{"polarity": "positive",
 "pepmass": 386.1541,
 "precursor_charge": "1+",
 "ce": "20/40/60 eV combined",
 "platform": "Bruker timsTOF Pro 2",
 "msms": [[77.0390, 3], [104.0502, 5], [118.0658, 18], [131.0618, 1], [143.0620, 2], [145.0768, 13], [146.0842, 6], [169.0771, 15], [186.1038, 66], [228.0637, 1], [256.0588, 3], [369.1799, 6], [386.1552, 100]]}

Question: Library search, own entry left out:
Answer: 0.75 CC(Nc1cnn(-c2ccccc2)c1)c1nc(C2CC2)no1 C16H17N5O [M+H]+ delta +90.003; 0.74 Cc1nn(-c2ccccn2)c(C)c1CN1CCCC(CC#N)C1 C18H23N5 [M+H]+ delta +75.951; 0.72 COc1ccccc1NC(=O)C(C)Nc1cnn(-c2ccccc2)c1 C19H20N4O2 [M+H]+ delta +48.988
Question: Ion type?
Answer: [M+H]+
Question: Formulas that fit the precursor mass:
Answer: C11H25FN7O3PS (+1.8 ppm), C20H23N3O3S (+2.1 ppm), C9H20F5N7O4 (-7.5 ppm), C17H33Cl2NS2 (+9.5 ppm); 104 CHNOPSFCl formulas within 10 ppm
Question: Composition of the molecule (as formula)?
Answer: C20H23N3O3S
Question: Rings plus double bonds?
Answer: 11
Question: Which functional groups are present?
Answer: methoxy; sulfonamide; benzene ring; pyrazole
Question: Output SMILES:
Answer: n1(-c2ccccc2)nc(C)c(NS(=O)(=O)c2cc(C)c(OC)cc2C)c1C
